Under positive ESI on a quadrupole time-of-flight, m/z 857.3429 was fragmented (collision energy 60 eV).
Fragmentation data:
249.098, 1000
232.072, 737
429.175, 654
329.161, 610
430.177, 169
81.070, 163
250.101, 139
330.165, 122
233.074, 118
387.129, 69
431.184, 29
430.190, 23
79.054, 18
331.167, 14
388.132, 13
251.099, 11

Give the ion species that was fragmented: [2M+H]+
If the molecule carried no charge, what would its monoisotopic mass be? 428.1671
Molecular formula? C19H23F3N4O4
Which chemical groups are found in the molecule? amide, pyridine, pyrimidine, trifluoromethyl
Deduced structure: CCCn1c(=O)[nH]c(=O)c2cc(C(=O)NC3CCCC(OCC(F)(F)F)C3)cnc21
